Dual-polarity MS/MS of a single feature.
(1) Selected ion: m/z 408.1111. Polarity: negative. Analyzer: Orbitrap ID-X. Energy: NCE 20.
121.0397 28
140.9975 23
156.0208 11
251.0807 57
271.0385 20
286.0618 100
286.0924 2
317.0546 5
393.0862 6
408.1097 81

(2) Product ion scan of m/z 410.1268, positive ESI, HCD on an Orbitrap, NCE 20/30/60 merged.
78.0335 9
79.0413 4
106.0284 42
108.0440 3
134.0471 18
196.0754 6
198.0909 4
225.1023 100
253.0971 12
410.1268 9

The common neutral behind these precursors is 409.1184 from 408.1111 as [M-H]-; 409.1195 from 410.1268 as [M+H]+.
1. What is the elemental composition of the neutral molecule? C22H20ClN3O3
2. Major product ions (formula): from the [M+H]+ precursor, 253.0971 C15H13N2O2+; 225.1023 C14H13N2O+; 106.0284 C6H4NO+; 79.0413 C5H5N+; 78.0335 C5H4N+
3. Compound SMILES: COc1ccc(NC(=O)C(Cc2ccccc2)NC(=O)c2cccnc2)cc1Cl
